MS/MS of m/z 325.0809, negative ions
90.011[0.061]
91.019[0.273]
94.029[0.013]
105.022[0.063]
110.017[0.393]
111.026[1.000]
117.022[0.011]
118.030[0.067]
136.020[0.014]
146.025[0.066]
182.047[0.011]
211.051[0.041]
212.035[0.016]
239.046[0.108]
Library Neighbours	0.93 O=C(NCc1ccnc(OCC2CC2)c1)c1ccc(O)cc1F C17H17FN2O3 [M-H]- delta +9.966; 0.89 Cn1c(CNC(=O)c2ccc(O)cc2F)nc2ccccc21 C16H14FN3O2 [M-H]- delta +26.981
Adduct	[M-H]-
Formula	C15H13F3N2O3
Precursor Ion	C15H12F3N2O3-
Fragments	111.026 C6H4FO-, 110.017 C6H3FO-, 91.019 C6H3O-
Smiles	O=C(NCc1cccc(OCC(F)F)n1)c1ccc(O)cc1F
Instrument	Bruker timsTOF Pro 2
Collision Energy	60 eV
Ccs	180.0
